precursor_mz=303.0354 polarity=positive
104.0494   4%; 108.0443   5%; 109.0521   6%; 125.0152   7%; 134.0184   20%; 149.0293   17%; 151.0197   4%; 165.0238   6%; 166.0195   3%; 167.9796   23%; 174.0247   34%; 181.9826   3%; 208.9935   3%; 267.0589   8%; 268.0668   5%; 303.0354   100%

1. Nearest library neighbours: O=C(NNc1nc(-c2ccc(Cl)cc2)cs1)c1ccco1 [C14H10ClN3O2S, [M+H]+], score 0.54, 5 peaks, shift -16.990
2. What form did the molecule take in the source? [M+H]+
3. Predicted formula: C15H11ClN2OS
4. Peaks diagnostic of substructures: 125.0152 = chlorobenzyl
5. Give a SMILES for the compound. Oc1ccc(Nc2nc(-c3ccc(Cl)cc3)cs2)cc1
6. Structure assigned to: SKI II
7. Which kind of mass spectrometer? Orbitrap ID-X
8. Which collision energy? NCE 20/60 merged
